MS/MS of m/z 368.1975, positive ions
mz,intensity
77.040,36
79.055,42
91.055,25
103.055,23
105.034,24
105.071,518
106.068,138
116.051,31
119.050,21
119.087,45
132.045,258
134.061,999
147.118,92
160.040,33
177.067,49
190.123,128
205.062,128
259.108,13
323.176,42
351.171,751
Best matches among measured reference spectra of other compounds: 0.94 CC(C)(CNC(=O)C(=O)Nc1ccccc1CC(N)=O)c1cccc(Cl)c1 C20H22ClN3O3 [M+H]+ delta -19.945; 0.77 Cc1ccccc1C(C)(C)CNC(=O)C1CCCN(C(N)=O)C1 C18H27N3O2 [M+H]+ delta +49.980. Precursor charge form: [M+H]+. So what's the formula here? C21H25N3O3. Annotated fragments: 351.171 C21H23N2O3+; 205.062 C10H9N2O3+; 134.061 C8H8NO+; 132.045 C8H6NO+; 106.068 C7H8N+. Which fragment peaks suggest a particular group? 77.040 = phenyl. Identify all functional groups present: amide; benzene ring. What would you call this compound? N'-[2-(carbamoylmethyl)phenyl]-N-[2-methyl-2-(3-methylphenyl)propyl]ethanediamide. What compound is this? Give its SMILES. Cc1cccc(C(C)(C)CNC(=O)C(=O)Nc2ccccc2CC(N)=O)c1. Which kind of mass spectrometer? Bruker timsTOF Pro 2. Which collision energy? 20/40/60 eV combined. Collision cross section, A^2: 194.1.
